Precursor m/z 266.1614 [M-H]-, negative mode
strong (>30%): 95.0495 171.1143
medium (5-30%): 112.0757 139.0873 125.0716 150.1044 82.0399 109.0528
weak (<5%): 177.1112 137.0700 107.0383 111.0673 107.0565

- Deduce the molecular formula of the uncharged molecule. C12H21N5O2
- Formula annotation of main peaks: 171.1143 C8H15N2O2-; 139.0873 C7H11N2O-; 125.0716 C6H9N2O-; 112.0757 C6H10NO-; 95.0495 C6H7O-
- Annotation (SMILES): CNC(=O)C1(COC)CCCN1Cc1nc(C)n[nH]1
- MS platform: Bruker timsTOF Pro 2
- CE: 40 eV
- Collision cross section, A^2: 163.8
